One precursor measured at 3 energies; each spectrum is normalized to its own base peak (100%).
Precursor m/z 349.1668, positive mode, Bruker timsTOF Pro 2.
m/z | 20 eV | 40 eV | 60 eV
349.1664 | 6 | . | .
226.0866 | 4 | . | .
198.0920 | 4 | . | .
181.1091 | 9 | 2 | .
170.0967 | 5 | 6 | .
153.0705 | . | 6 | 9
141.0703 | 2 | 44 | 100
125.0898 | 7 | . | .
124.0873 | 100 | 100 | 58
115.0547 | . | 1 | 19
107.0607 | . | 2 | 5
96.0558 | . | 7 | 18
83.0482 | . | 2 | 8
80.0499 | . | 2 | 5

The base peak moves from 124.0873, C6H10N3+, at the lowest energy to 141.0703, C11H9+, at the highest.
Name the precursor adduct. [M+H]+. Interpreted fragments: 141.0703 C11H9+, 124.0873 C6H10N3+, 96.0558 C4H6N3+. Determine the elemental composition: C20H20N4O2. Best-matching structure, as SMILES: O=C(Cc1cccc2ccccc12)NCC(=O)Nc1cc(C2CC2)n[nH]1.
